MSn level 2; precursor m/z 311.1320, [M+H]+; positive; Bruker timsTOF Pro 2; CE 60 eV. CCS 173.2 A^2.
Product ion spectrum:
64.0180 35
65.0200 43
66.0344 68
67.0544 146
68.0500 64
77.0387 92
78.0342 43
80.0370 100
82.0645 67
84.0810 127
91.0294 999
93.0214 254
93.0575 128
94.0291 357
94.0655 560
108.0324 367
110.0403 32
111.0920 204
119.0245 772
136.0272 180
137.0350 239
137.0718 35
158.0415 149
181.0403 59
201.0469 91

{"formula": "C14H16F2N4O2", "smiles": "N#CC1CCN(C(=O)Nc2cccc(OCC(F)F)n2)CC1"}
